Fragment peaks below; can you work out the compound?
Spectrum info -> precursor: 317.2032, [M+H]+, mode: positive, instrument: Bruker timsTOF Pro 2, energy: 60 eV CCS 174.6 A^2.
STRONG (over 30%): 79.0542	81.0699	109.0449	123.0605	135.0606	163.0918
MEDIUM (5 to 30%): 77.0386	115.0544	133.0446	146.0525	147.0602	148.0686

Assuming [M+H]+, subtracting the adduct gives 317.2032 - 1.0073 = 316.1959 Da for the neutral.
16 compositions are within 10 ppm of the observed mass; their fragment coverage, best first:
C19H25FN2O +2.6 ppm, 100%
C12H22F2N8 +7.5 ppm, 88%
C16H26F2N2O2 -1.0 ppm, 50%
C17H30FO2P -2.6 ppm, 50%
C16H29FN2OS -8.0 ppm, 50%
The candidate C19H25FN2O wins on explained fragment intensity; error +2.6 ppm, RDBE 8.
Fragment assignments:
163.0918 C11H12F+, loss of C8H14N2O
135.0606 C9H8F+, loss of C10H18N2O
123.0605 C8H8F+, loss of C11H18N2O
115.0544 C9H7+, loss of C10H19FN2O
109.0449 C7H6F+, loss of C12H20N2O; fluorobenzyl
81.0699 C6H9+, loss of C13H17FN2O
79.0542 C6H7+, loss of C13H19FN2O
Assign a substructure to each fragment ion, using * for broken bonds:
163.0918 *CC(C)CC(*)c1ccccc1F
123.0605 *CC(*)c1ccccc1F
109.0449 *C(*)c1ccccc1F
79.0542 *c1ccccc1*
Output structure C1CC2(CCN1)CC2C(=O)N1CC(C)CC1c1ccccc1F, formula C19H25FN2O.
